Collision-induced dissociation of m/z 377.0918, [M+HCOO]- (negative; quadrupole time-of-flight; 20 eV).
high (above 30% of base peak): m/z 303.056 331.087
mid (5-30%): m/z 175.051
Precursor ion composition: C18H18ClN2O5-
Annotated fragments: 331.087 C17H16ClN2O3-, 303.056 C15H12ClN2O3-, 175.051 C9H7N2O2-
Formula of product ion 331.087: C17H16ClN2O3-
What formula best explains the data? C17H17ClN2O3
Rings/DBs: 10
Substructures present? amide; benzene ring; aryl chloride
What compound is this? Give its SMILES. CCOc1cc(Cl)ccc1C(=O)NCc1cccc(C(N)=O)c1
